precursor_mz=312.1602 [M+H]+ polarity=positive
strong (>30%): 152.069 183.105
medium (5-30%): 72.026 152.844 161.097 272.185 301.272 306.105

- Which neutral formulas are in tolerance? C10H23FN5O3P (+2.2 ppm), C19H21NO3 (+2.5 ppm), C14H22ClN5O (+5.3 ppm), C11H26ClN5OS (-5.6 ppm), C16H25NO3S (-8.3 ppm); 27 CHNOPSFCl formulas within 10 ppm
- Deduce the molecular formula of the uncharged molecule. C19H21NO3
- Main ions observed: 183.105 C13H13N+; 161.097 C11H13O+; 152.069 C8H10NO2+
- 2D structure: O=C(NC1(c2ccccc2)CCOCC1)c1occ2c1CCC2
- MS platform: Bruker timsTOF Pro 2
- CE: 20 eV
- Collision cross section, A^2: 248.1
